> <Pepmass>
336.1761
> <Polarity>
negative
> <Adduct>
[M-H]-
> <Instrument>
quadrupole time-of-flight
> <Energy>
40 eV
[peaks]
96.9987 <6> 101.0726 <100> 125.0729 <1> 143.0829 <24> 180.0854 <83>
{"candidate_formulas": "C12H22F3N7O (-1.2 ppm), C17H27N3O2S (+2.9 ppm), C14H25F2N3O4 (+6.1 ppm), C10H24FN9OS (+7.5 ppm); 28 CHNOPSFCl formulas within 10 ppm", "formula": "C17H27N3O2S", "precursor_ion": "C17H26N3O2S-", "fragments": "180.0854 C10H14NS-, 143.0829 C6H11N2O2-, 101.0726 C4H9N2O-, 96.9987 C4H3NS-", "groups": "amide, thiazole", "smiles": "CC(=O)NC(C)(C)C(=O)NCCc1nc(C2CCCCC2)cs1"}
